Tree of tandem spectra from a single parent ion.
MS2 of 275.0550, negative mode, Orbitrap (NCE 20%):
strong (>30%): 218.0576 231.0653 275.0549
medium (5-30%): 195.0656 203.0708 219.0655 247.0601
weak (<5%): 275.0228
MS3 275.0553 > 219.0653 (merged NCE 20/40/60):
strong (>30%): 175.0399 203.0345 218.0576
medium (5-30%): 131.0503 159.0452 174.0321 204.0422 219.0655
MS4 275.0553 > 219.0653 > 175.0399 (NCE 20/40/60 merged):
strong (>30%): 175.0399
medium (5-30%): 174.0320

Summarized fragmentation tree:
C14H11O6- -(C2O2)-> C12H11O4- -(C2H4O)-> C10H7O3-
ADDUCT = [M-H]-
FORMULA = C14H12O6
CLASS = Benzofuranones
SMILES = COc1cc(O)c2c(c1)C1(OC2=O)C(C)=CC(=O)C1O
NAME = Talaroflavone
MAIN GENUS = Alternaria
